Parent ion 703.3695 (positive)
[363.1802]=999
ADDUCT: [2M+Na]+
FORMULA: C19H24N4O2
FRAGMENTS: 363.1802 C19H24N4NaO2+
INSTRUMENT: Bruker timsTOF Pro 2
COLLISION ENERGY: 20 eV
CCS: 253.7
